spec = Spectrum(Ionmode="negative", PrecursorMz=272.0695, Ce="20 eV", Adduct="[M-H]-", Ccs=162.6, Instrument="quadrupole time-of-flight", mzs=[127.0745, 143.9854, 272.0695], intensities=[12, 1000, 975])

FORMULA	C12H16ClNO4
FRAGMENTS	143.9854 C5H3ClNO2-
SMILES	CCC(CC)(CC(=O)O)NC(=O)c1ccc(Cl)o1
